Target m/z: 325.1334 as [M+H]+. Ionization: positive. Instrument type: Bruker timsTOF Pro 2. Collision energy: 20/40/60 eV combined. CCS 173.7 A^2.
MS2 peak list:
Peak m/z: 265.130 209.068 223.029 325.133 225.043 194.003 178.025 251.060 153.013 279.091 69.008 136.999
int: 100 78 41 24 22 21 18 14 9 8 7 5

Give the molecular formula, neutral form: C14H20N4O3S
Annotate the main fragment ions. 251.060 C10H11N4O2S+, 225.043 C8H9N4O2S+, 223.029 C8H7N4O2S+
Q: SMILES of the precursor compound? O=c1c2c(SCCO)nc(C)nc2n(CC(C)C)c(=O)n1C
